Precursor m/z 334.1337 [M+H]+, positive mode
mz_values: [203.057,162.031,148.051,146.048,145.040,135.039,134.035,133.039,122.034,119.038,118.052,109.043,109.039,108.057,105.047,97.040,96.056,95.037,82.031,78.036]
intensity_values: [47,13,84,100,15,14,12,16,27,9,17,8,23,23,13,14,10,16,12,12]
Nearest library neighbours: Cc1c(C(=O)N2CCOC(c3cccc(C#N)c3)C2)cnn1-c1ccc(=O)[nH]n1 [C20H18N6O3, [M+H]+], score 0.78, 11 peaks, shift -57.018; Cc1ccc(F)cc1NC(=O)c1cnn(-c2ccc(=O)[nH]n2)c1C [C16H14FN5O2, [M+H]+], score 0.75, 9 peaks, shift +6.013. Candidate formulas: C15H19N5O2S (+1.4 ppm), C13H26Cl2FNO3 (-2.9 ppm), C9H22Cl2FN7O (+5.2 ppm), C17H17F2N3O2 (-7.4 ppm), C14H24Cl2F3N (+7.9 ppm); 55 CHNOPSFCl formulas within 10 ppm. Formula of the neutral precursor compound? C15H19N5O2S. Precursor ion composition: C15H20N5O2S+. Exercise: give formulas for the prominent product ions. 203.057 C9H7N4O2+, 148.051 C7H6N3O+, 122.034 C5H4N3O+. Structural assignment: CC1CC(NC(=O)c2cnn(-c3ccc(=O)[nH]n3)c2C)CCS1. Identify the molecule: 5-methyl-N-(2-methylthian-4-yl)-1-(6-oxo-1,6-dihydropyridazin-3-yl)-1H-pyrazole-4-carboxamide. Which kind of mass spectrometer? Bruker timsTOF Pro 2. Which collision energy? 60 eV. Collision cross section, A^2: 268.9.
